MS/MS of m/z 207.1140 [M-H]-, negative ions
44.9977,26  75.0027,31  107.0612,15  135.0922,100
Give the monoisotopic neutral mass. 208.1212
Formula: C11H16N2O2
Label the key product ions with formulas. 135.0922 C8H11N2-; 107.0612 C6H7N2-; 44.9977 CHO2-
Connectivity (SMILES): CC(C)c1nc2c([nH]1)CC(C(=O)O)CC2
MS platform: Orbitrap ID-X
Collision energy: 60% (normalized)
